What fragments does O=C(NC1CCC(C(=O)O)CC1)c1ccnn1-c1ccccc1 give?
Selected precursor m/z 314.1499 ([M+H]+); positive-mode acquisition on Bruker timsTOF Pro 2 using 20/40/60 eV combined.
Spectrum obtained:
M/Z	RA
314.151	100.0
188.082	6.8
171.056	56.7
145.076	26.9
118.065	13.1
117.057	4.3
116.050	7.5
104.050	3.1
91.055	8.4
81.070	10.3
79.055	3.9
77.039	7.3
Collision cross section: 176.7
